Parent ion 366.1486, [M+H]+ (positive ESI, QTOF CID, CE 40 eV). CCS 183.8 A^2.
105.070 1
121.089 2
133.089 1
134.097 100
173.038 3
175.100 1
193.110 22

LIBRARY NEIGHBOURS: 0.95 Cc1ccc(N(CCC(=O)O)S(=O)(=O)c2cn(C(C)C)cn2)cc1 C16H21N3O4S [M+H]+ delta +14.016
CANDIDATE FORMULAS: C17H23N3O4S (+1.1 ppm), C18H24FN3S2 (+4.8 ppm), C17H26ClF2NOS (+5.9 ppm), C21H15N7 (+6.7 ppm), C13H27Cl2F2N3O2 (-9.6 ppm); 81 CHNOPSFCl formulas within 10 ppm
FORMULA: C17H23N3O4S
SMILES: c1(C)cc(C)cc(N(CCC(=O)O)S(=O)(=O)c2cn(CC)c(C)n2)c1
